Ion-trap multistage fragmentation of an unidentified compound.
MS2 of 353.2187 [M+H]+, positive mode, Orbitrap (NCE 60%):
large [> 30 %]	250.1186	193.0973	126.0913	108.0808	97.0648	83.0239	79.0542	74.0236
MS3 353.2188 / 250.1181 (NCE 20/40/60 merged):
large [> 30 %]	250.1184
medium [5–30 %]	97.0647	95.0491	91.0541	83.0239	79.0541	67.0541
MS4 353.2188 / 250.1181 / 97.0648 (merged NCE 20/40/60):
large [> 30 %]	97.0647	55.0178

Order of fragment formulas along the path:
C17H29N4O4+, minus C5H13NO gives C12H16N3O3+, minus C6H7N3O2 gives C6H9O+
FORMULA	C17H28N4O4
SMILES	C1(c2nc(C)no2)CN(C(=O)NCCCOCC)CC12CCOCC2
